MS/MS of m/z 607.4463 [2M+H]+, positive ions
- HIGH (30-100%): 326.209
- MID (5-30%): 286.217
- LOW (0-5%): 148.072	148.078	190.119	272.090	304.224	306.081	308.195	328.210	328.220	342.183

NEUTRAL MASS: 303.2198
FORMULA: C19H29NO2
PRECURSOR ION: C38H59N2O4+
FRAGMENTS: 304.224 C19H30NO2+; 286.217 C19H28NO+
SMILES: CC(C)c1cccc(CC(=O)NCC2(O)CCCC2(C)C)c1
INSTRUMENT: Bruker timsTOF Pro 2
COLLISION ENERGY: 40 eV
CCS: 254.6
